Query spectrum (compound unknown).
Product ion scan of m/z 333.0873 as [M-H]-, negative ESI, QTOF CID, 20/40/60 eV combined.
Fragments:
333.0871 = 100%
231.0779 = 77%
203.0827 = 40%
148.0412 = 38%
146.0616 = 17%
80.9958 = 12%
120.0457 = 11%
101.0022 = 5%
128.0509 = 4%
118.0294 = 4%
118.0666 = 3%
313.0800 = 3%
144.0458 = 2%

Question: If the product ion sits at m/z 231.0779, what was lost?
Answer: C2H2F4
Question: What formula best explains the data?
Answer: C14H14F4N2O3
Question: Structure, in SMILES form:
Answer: O=C1COc2ccccc2N1CCCNC(=O)C(F)(F)C(F)F
